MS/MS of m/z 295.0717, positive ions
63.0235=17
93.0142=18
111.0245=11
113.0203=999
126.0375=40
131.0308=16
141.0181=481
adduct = [M+H]+
formula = C14H12F2N2OS
precursor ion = C14H13F2N2OS+
smiles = Cc1csc(N(C(=O)c2cc(F)ccc2F)C2CC2)n1
name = N-cyclopropyl-2,5-difluoro-N-(4-methyl-1,3-thiazol-2-yl)benzamide
instrument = Bruker timsTOF Pro 2
collision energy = 60 eV
ccs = 159.4
